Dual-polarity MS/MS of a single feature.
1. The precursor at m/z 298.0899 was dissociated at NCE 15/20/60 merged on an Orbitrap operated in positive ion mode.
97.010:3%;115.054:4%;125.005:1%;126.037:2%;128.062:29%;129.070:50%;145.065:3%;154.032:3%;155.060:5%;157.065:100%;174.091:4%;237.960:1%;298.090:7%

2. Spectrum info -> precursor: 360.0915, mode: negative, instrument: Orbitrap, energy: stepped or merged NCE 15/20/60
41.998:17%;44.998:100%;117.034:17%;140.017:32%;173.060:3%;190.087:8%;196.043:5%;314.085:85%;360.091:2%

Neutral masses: 315.0932 from 298.0899 as [M+H-H2O]+, 315.0933 from 360.0915 as [M+HCOO]-.
formula: C17H17NO3S
fragments: from the [M+HCOO]- precursor, 314.085 C17H16NO3S-, 190.087 C11H12NO2-, 140.017 C6H6NOS-, 117.034 C8H5O-, 41.998 CNO-
smiles: O=C(Cc1cccs1)NCCC(O)c1cc2ccccc2o1
